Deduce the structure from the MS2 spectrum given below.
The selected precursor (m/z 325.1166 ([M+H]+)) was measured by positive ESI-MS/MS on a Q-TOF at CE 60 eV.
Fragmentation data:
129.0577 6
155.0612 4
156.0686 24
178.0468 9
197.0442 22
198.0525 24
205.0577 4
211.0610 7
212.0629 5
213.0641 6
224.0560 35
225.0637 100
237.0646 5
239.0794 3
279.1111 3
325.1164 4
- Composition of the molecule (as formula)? C16H15F3N2O2
- Connectivity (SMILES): CC1(C(=O)O)CCN(c2ccnc3cc(C(F)(F)F)ccc23)C1
